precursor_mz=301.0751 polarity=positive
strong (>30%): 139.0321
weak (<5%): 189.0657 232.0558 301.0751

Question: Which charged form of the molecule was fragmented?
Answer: [M+H]+
Question: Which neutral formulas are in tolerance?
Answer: C14H12N4O2S (-0.9 ppm), C14H9F5N2 (-2.6 ppm), C13H16O6S (+3.5 ppm), C9H15F3N4S2 (-4.0 ppm), C16H13ClN2O2 (+4.2 ppm); 26 CHNOPSFCl formulas within 5 ppm
Question: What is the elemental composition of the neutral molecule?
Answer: C14H12N4O2S
Question: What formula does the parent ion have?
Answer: C14H13N4O2S+
Question: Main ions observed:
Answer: 189.0657 C10H9N2O2+, 139.0321 C6H7N2S+
Question: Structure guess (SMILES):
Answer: N#Cc1cccc(NC(=O)OCCSc2ncccn2)c1
Question: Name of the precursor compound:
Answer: 2-(2-pyrimidinylsulfanyl)ethyl 3-cyanophenylcarbamate
Question: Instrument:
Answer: Orbitrap ID-X
Question: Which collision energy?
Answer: NCE 15%
